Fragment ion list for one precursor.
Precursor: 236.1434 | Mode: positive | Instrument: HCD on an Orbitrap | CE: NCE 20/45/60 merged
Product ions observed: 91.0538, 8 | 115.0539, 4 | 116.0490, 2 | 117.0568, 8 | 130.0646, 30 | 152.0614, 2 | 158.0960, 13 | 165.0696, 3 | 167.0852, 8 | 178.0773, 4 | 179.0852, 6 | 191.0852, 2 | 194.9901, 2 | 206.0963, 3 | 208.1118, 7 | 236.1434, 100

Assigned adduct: [M+H-H2O]+. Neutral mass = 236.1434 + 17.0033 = 253.1467 Da.
5 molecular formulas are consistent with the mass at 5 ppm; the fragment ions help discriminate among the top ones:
C17H19NO +0.1 ppm, 98%
C7H17F2N7O +1.7 ppm, 88%
C9H23N3O3S +2.7 ppm, 35%
C14H20FNO2 -4.4 ppm, 73%
Consensus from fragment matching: C17H19NO (+0.1 ppm error, RDBE 9).
Taking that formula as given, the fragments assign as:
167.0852 C13H11+, loss of C4H7N
158.0960 C11H12N+, loss of benzene (C6H6)
130.0646 C9H8N+, loss of C8H10
117.0568 C8H7N+, loss of C9H11
91.0538 C7H7+, loss of C10H11N
Identified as C1(C(O)(c2ccccc2)c2ccccc2)CCCN1 (molecular formula C17H19NO).
Isomers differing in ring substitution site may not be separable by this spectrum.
